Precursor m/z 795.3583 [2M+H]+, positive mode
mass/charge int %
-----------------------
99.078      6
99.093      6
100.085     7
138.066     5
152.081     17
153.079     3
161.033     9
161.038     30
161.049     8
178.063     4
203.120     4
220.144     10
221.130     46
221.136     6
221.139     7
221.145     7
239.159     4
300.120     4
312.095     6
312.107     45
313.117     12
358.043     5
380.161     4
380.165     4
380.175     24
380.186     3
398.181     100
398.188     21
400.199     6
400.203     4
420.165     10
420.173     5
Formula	C20H23N5O4
Smiles	c1(C2CCC(=O)N(CC3CCOCC3)C2)noc(-c2cccc3[nH]c(=O)[nH]c23)n1
Instrument	Bruker timsTOF Pro 2
Collision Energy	60 eV
Ccs	274.3
